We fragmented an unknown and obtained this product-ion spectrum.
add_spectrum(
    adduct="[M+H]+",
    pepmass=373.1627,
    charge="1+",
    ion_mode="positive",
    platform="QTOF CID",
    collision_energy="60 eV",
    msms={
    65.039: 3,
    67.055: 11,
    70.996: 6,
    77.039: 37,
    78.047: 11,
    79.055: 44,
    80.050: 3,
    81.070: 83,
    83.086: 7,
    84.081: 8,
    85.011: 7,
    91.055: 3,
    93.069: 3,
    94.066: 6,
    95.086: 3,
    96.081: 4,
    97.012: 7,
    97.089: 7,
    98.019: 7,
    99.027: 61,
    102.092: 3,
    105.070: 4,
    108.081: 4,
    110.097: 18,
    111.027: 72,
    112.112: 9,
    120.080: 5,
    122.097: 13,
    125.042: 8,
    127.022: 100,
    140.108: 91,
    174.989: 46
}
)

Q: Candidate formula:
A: C17H28N2O3S2
Q: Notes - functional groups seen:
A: tertiary amine, sulfonamide, morpholine, thiophene
Q: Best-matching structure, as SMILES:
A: Cc1cc(C)c(S(=O)(=O)N2CC3(CCCC3)OCC2CN(C)C)s1
